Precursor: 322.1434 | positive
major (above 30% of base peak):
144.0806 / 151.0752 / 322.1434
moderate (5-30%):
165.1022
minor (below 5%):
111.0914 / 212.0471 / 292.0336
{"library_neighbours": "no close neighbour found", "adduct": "[M+H]+", "neutral_mass": "321.1365", "candidate_formulas": "C12H23N3O5S (+0.9 ppm), C20H19NO3 (-1.2 ppm), C15H28ClNS2 (+3.0 ppm); 20 CHNOPSFCl formulas within 5 ppm", "formula": "C20H19NO3", "rdbe": "12", "groups": "amide; methoxy; benzene ring", "smiles": "COc1ccc(CC(=O)Nc2cccc3ccccc23)cc1OC", "instrument": "Orbitrap ID-X", "collision_energy": "NCE 20"}
